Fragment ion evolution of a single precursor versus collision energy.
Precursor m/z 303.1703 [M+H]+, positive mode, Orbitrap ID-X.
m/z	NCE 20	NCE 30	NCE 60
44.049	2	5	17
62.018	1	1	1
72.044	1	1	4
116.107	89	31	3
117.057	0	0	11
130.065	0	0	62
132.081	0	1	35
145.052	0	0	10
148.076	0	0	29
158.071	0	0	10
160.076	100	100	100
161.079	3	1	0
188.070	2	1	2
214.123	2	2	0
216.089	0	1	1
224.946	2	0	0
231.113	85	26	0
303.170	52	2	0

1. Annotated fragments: 231.113 C13H15N2O2+, 160.076 C10H10NO+, 148.076 C9H10NO+, 132.081 C9H10N+, 130.065 C9H8N+, 117.057 C8H7N+, 116.107 C6H14NO+, 44.049 C2H6N+
2. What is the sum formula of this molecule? C17H22N2O3
3. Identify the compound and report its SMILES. O(C)c1cccc2[nH]cc(CC(=O)N3CCOCC3(C)C)c12
